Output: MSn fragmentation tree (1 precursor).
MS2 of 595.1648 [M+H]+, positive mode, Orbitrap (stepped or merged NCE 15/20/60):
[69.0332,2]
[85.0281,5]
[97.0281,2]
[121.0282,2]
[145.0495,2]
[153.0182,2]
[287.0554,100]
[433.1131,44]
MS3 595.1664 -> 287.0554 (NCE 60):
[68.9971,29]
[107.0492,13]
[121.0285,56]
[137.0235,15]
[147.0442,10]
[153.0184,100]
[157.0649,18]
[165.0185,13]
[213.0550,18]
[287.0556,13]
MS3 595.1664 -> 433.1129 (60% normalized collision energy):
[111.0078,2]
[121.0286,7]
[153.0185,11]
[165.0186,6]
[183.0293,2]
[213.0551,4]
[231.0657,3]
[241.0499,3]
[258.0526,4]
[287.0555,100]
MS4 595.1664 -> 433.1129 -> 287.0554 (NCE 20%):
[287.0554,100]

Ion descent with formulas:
C27H31O15+ -(C12H20O9)-> C15H11O6+
C27H31O15+ -(C6H10O5)-> C21H21O10+ -(C6H10O4)-> C15H11O6+
- Empirical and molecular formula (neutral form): C27H30O15
- Which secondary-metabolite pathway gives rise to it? Shikimates and Phenylpropanoids > Flavonoids > Flavonols
- SMILES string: CC1OC(Oc2cc(O)c3c(=O)c(OC4OC(CO)C(O)C(O)C4O)c(-c4ccc(O)cc4)oc3c2)C(O)C(O)C1O
